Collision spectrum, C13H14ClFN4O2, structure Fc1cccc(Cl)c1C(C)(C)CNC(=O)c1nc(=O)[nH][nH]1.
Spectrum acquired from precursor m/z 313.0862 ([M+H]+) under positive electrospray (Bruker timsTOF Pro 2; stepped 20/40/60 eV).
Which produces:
112.0146 | 100% = C3H2N3O2+; 143.0066 | 97%; 129.0415 | 61% = C3H5N4O2+; 313.0867 | 41% = C13H15ClFN4O2+; 183.0884 | 14% = C7H11N4O2+; 107.0298 | 9%; 108.0367 | 6%; 84.0195 | 5% = C2H2N3O+; 157.0223 | 5% = C8H7ClF+; 101.0385 | 3%; 116.9906 | 3%
